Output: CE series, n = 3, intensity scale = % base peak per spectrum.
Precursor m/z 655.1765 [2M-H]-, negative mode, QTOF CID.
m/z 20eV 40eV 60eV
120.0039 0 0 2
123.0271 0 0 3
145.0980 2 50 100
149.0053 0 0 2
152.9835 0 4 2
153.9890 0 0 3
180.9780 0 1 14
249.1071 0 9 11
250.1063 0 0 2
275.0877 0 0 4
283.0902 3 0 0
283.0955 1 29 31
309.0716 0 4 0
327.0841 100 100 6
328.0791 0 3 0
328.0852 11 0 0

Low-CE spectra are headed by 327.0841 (C14H19N2O3S2-); high-CE spectra are headed by 145.0980 (C6H13N2O2-).
FRAGMENTS	327.0841 C14H19N2O3S2-; 283.0955 C13H19N2OS2-; 249.1071 C13H17N2OS-; 145.0980 C6H13N2O2-
FORMULA	C14H20N2O3S2
SMILES	CN(C)CCN(CC(=O)O)C(=O)C1SCCc2sccc21
NAME	2-{N-[2-(dimethylamino)ethyl]-1-{4H,6H,7H-thieno[3,2-c]thiopyran-4-yl}formamido}acetic acid
